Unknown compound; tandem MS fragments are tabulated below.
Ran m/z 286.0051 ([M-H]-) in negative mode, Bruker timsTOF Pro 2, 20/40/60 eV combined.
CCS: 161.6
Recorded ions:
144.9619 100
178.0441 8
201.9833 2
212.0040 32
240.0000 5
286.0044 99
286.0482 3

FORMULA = C12H11Cl2NO3
SMILES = O=C(O)CN(C(=O)c1cccc(Cl)c1Cl)C1CC1
